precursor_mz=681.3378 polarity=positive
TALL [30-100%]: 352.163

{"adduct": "[2M+Na]+", "formula": "C18H23N3O3", "fragments": "352.163 C18H23N3NaO3+", "groups": "urea, benzene ring, pyrrolidine", "smiles": "CCOCC1CCN(C(=O)NCc2coc(-c3ccccc3)n2)C1", "instrument": "Bruker timsTOF Pro 2", "collision_energy": "stepped 20/40/60 eV", "ccs": "258.0"}
